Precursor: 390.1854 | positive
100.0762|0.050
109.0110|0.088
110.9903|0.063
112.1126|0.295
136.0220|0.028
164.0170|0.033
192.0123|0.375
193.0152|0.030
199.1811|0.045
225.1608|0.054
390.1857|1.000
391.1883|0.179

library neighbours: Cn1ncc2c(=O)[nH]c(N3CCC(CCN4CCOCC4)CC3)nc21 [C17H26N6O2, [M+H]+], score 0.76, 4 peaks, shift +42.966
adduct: [M+H]+
neutral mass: 389.1773
formula: C20H27N3O3S
fragments: 225.1608 C12H21N2O2+, 199.1811 C11H23N2O+, 192.0123 C9H6NO2S+, 112.1126 C7H14N+, 100.0762 C5H10NO+
smiles: O=C(Cc1coc(-c2cccs2)n1)N1CCC(CCN2CCOCC2)CC1
instrument: Bruker timsTOF Pro 2
collision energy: stepped 20/40/60 eV
ccs: 182.8
